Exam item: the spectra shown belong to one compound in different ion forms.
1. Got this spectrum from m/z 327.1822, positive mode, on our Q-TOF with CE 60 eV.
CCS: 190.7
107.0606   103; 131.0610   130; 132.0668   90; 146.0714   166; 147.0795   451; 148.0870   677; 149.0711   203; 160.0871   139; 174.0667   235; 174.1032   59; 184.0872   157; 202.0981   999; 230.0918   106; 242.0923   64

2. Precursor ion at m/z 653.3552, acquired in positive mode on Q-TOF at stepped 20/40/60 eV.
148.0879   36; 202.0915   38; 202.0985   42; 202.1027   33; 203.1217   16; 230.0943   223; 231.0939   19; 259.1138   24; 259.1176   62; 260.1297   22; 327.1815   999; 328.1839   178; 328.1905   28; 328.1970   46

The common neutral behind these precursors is 326.1749 from 327.1822 as [M+H]+; 326.1740 from 653.3552 as [2M+H]+.
Anyone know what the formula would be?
C18H22N4O2
Formula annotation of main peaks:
from the [M+H]+ precursor, 202.0981 C11H12N3O+; 174.0667 C9H8N3O+; 149.0711 C8H9N2O+; 148.0870 C8H10N3+; 146.0714 C8H8N3+
Which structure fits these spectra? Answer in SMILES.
Cc1nc2cc(NC(=O)C3CC(=O)N(C4CCCC4)C3)ccc2[nH]1
